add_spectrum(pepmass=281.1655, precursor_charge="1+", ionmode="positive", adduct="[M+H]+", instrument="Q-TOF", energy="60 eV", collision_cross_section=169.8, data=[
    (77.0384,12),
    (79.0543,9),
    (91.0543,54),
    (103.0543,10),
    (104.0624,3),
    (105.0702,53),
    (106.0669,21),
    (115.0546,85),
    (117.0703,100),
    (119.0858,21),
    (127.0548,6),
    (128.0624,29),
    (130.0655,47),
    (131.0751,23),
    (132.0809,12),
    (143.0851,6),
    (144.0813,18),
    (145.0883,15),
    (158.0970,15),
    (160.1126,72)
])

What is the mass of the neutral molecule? 280.1576. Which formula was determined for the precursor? C18H21N2O+. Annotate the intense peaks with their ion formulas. 160.1126 C11H14N+; 117.0703 C9H9+; 115.0546 C9H7+. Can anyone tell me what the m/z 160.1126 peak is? C11H14N+. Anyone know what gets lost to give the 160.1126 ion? C7H7NO. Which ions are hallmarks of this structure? 91.0543 = benzyl/tropylium. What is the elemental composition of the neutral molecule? C18H20N2O. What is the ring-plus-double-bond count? 10. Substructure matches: amide; tertiary amine; benzene ring. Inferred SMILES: CC(C(=O)Nc1ccccc1)N1CCc2ccccc2C1. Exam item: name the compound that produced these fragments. N-phenyl-2-(1,2,3,4-tetrahydroisoquinolin-2-yl)propanamide.
